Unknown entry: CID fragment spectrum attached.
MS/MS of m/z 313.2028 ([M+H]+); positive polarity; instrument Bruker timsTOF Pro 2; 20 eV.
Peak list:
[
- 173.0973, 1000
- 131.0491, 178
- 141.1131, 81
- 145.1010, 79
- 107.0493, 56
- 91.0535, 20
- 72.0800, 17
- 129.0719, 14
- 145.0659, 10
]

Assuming [M+H]+, subtracting the adduct gives 313.2028 - 1.0073 = 312.1955 Da for the neutral.
Candidates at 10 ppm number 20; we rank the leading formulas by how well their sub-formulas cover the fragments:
C18H24N4O +1.6 ppm, 100%
C8H22F2N10O +2.9 ppm, 95%
C15H25FN4O2 -2.0 ppm, 88%
C8H25FN10S -4.2 ppm, 86%
C18H24N4O is favoured by the fragmentation data (+1.6 ppm; RDBE 9).
Diagnostic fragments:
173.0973 C12H13O+, loss of C6H12N4
145.1010 C11H13+, loss of C7H12N4O
141.1131 C6H13N4+, loss of C12H12O
131.0491 C9H7O+, loss of C9H18N4
107.0493 C7H7O+, loss of C11H18N4
Taken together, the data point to N-[4-(1H-1,2,4-triazol-1-yl)butan-2-yl]-3,4-dihydrospiro[1-benzopyran-2,1'-cyclobutan]-4-amine (C18H24N4O; CC(CCn1cncn1)NC1CC2(CCC2)Oc2ccccc21).
Without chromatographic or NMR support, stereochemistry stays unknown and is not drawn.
